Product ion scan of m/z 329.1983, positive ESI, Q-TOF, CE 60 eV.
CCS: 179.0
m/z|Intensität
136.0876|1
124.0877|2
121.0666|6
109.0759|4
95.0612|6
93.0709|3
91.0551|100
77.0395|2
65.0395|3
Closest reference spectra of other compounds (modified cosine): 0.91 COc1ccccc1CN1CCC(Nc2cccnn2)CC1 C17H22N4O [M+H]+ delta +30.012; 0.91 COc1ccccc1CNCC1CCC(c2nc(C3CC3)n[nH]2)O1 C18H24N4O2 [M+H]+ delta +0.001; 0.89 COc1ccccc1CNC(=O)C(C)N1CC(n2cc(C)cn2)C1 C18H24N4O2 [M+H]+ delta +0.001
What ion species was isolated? [M+H]+
Deduce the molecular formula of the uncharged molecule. C18H24N4O2
Can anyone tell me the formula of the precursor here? C18H25N4O2+
Peak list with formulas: 121.0666 C8H9O+, 109.0759 C6H9N2+, 95.0612 C5H7N2+, 93.0709 C7H9+, 91.0551 C7H7+
Identify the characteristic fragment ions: 91.0551 = benzyl/tropylium; 77.0395 = phenyl
Detected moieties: amide, methoxy, secondary amine, benzene ring, pyrrolidine, pyrazole
2D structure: COc1ccccc1CN(C)C(=O)C1CNCC1c1cnn(C)c1
